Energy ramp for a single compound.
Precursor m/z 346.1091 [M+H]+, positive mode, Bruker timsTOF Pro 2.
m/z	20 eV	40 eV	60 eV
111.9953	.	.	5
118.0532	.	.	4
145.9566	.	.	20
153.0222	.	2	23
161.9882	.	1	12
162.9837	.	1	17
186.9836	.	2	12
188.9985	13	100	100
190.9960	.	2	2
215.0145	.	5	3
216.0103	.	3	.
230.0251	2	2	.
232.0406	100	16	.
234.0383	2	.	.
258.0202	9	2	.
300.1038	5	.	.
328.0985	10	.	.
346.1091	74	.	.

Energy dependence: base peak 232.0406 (C9H12Cl2N3+) at low CE -> 188.9985 (C7H7Cl2N2+) at high CE.
Composition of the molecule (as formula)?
C15H21Cl2N3O2
Compound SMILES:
CCCCC(O)C(=O)N1CCN(c2ncc(Cl)cc2Cl)CC1
